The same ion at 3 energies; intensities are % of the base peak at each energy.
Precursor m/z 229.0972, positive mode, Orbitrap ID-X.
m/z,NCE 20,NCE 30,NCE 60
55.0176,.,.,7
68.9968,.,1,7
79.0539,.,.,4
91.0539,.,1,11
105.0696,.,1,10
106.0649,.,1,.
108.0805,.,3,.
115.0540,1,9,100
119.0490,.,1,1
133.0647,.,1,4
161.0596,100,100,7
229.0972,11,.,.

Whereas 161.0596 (C10H9O2+) is the most intense fragment under gentle conditions, 115.0540 (C9H7+) prevails under harsh ones.
Question: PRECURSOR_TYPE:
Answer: [M+H]+
Question: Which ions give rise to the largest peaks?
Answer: 161.0596 C10H9O2+, 115.0540 C9H7+, 91.0539 C7H7+
Question: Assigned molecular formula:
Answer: C13H12N2O2
Question: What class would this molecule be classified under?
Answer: Cinnamic acids and derivatives / Cinnamic acids
Question: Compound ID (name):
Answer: ozagrel
Question: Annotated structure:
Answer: O=C(O)C=Cc1ccc(Cn2ccnc2)cc1
